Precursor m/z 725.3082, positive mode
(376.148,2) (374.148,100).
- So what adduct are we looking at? [2M+Na]+
- Neutral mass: 351.1583
- What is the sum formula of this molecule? C20H21N3O3
- Fragment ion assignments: 374.148 C20H21N3NaO3+
- Which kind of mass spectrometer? Bruker timsTOF Pro 2
- Which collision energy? 60 eV
- CCS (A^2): 260.2
